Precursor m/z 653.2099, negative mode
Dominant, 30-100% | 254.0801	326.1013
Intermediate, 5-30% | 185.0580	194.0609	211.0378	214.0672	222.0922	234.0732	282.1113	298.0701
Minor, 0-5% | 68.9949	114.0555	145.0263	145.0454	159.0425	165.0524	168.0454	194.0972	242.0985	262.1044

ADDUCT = [2M-H]-
FORMULA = C16H16F3NO3
SMILES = c1(C2CC2C(=O)NC2(C(=O)O)CCC2)ccccc1C(F)(F)F
INSTRUMENT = Bruker timsTOF Pro 2
COLLISION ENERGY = 60 eV
CCS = 247.5
